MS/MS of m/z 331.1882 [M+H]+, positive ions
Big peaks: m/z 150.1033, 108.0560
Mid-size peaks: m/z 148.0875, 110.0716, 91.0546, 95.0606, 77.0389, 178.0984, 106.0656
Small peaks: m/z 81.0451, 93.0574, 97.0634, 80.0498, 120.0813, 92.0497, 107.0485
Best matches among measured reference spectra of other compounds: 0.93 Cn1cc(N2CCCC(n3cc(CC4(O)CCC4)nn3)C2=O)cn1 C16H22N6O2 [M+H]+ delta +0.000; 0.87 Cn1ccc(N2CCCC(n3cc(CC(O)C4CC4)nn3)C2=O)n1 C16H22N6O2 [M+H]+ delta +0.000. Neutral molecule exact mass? 330.1804. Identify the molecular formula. C16H22N6O2. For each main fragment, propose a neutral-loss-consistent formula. 150.1033 C8H12N3+, 148.0875 C8H10N3+, 110.0716 C5H8N3+, 108.0560 C5H6N3+, 95.0606 C5H7N2+. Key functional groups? lactam, alcohol, pyrazole. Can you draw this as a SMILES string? Cn1cc(N2CCCC(n3cc(CC(O)C4CC4)nn3)C2=O)cn1. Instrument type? Bruker timsTOF Pro 2. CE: 60 eV. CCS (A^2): 185.3.
